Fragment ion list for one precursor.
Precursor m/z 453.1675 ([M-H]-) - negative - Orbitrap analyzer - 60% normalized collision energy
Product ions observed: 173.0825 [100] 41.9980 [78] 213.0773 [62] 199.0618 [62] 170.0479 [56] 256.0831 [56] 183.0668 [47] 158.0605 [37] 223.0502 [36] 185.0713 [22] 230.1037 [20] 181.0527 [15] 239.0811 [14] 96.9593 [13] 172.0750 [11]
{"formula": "C25H22N6O3", "smiles": "Cc1nc(-c2ccc(NC(=O)CN3C(=O)NC(C)(c4ccc5ccccc5c4)C3=O)cc2)n[nH]1"}
